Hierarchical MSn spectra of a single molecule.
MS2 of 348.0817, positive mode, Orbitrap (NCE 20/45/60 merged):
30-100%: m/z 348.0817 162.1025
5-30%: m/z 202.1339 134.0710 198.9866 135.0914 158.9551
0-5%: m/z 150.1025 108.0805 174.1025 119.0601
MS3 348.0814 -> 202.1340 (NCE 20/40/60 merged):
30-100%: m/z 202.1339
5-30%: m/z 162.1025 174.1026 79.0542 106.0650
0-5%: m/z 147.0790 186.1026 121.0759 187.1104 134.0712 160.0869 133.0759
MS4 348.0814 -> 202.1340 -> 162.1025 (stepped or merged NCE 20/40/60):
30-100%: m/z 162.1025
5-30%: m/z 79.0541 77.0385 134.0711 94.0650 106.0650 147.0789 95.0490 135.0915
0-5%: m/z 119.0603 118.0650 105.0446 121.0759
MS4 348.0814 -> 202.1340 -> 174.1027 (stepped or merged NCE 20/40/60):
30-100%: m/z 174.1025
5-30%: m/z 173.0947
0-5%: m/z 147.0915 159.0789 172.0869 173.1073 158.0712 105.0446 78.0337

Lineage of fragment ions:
C15H19BrN5+ -(C3H3BrN2)-> C12H16N3+ -(C3H4)-> C9H12N3+
C15H19BrN5+ -(C3H3BrN2)-> C12H16N3+ -(C2H4)-> C10H12N3+
{"adduct": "[M+H]+", "formula": "C15H18BrN5", "smiles": "Brc1cnn(CC2CN(c3ncnc4c3CCCC4)C2)c1"}
